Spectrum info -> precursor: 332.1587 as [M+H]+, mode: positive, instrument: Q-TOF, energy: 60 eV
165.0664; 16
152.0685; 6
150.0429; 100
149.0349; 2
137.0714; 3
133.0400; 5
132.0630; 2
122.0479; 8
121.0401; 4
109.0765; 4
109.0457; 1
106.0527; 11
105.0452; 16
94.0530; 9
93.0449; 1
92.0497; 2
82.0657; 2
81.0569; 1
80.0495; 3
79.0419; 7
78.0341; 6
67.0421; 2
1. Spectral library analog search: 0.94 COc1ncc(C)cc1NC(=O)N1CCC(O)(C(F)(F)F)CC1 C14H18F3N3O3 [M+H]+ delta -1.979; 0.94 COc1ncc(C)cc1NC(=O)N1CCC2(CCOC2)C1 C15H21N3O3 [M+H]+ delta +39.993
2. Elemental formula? C15H20F3N3O2
3. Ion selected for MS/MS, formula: C15H21F3N3O2+
4. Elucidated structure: COc1ncc(C)cc1NC(=O)N1CCC(C(F)(F)F)C1(C)C
